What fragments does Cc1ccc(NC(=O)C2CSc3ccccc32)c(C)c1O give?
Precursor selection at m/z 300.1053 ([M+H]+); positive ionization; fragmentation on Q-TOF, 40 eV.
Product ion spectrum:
Peak m/z | RelativeIntensity | annotation
91.0550 | 19 | C7H7+
121.0653 | 4 | C8H9O+
123.0681 | 3 | C7H9NO+
135.0274 | 100 | C8H7S+
138.0919 | 9 | C8H12NO+
Ion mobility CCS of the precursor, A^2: 245.3
